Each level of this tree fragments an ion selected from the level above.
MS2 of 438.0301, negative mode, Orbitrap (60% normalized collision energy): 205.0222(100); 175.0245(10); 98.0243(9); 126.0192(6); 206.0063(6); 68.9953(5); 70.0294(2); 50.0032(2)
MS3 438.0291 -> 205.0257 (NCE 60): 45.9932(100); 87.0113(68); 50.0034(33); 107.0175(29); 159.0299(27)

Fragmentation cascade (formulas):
C13H11ClF6N3O5- -(C4H6ClF6NO)-> C9H5N2O4-
adduct	[M+Cl]-
formula	C13H11F6N3O5
smiles	CC(O)(CNC(=O)C(F)(F)F)C(=O)Nc1ccc([N+](=O)[O-])c(C(F)(F)F)c1
name	Topilutamide
